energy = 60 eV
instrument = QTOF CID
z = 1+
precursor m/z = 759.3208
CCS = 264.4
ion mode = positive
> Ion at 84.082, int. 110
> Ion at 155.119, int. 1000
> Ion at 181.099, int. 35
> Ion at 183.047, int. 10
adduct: [2M+H]+
neutral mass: 379.1566
formula: C18H25N3O4S
fragments: 181.099 C9H13N2O2+; 155.119 C8H15N2O+; 84.082 C5H10N+
groups: lactam, sulfone, urea, benzene ring
smiles: CCS(=O)(=O)c1cccc(CNC(=O)NC2CCN(C3CCC3)C2=O)c1
